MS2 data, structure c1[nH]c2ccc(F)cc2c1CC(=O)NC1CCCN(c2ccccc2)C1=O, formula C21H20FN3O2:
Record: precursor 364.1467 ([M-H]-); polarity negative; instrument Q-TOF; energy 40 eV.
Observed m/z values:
Product m/z	Intensity	Ion
148.057	100	C9H7FN-
134.041	91	C8H5FN-
146.041	86	C9H5FN-
92.051	45	C6H6N-
364.146	39	C21H19FN3O2-
159.093	25	C10H11N2-
174.036	19	C10H5FNO-
126.035	18	C9H4N-
CCS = 182.0
